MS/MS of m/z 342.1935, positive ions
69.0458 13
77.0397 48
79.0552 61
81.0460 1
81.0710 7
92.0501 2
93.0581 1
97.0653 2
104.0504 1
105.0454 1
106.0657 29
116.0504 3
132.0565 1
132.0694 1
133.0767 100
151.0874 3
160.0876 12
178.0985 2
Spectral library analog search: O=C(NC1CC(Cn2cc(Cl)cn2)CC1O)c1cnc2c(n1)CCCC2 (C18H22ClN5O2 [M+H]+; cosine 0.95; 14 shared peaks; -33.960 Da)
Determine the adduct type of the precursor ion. [M+H]+
Determine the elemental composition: C18H23N5O2
SMILES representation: O=C(NC1CC(Cn2cccn2)CC1O)c1cnc2c(n1)CCCC2
Instrument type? Bruker timsTOF Pro 2
Energy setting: 60 eV
CCS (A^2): 187.2
